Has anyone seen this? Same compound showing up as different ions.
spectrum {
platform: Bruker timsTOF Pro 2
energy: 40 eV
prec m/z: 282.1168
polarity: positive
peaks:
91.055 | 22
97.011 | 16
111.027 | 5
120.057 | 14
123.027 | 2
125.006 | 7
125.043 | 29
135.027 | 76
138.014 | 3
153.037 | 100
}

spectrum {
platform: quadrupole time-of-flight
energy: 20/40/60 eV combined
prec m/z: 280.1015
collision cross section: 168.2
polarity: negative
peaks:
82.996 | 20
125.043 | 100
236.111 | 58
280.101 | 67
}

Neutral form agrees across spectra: 281.1095 from 282.1168 as [M+H]+, 281.1088 from 280.1015 as [M-H]-.
1. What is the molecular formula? C14H19NO3S
2. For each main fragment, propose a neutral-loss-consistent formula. from the [M-H]- precursor, 236.111 C13H18NOS-; 125.043 C7H9S-; 82.996 C4H3S-
3. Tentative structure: CC(C)c1ccsc1C(=O)N1CCCC(C(=O)O)C1
